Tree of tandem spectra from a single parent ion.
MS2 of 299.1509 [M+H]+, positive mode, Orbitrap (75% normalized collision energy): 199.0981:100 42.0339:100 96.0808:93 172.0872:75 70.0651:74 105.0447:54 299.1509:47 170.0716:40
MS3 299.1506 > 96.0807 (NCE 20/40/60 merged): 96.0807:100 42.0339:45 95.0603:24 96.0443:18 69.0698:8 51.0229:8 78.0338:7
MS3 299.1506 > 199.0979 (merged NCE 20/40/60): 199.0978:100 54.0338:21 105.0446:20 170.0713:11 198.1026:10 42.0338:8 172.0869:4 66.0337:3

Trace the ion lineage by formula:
C16H19N4O2+ -(C10H9N3O2)-> C6H10N+
C16H19N4O2+ -(C5H8O2)-> C11H11N4+
formula: C16H18N4O2
smiles: Cc1cc(N2CC3COCC(C2)O3)nc(-c2cccnc2)n1
